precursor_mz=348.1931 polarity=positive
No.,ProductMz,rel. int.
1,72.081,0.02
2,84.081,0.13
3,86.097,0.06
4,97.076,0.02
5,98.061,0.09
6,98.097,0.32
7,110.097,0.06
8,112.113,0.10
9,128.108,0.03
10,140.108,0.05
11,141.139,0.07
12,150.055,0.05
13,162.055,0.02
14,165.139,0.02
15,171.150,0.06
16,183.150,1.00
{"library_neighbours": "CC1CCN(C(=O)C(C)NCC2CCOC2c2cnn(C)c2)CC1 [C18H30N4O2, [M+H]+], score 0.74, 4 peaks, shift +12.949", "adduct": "[M+H]+", "formula": "C18H25N3O4", "fragments": "183.150 C10H19N2O+; 171.150 C9H19N2O+; 141.139 C8H17N2+", "smiles": "C1CCCN(C(C)C(=O)Nc2ccc3c(c2)OCO3)CCC(=O)NC1", "instrument": "Bruker timsTOF Pro 2", "collision_energy": "40 eV", "ccs": "185.9"}
